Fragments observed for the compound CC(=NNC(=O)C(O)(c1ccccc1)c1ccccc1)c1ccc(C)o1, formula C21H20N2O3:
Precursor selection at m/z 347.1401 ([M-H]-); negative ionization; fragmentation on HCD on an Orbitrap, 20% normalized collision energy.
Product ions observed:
Major: 137.0717, 183.0810, 347.1399
Moderate: 95.0612, 109.0656, 163.0513
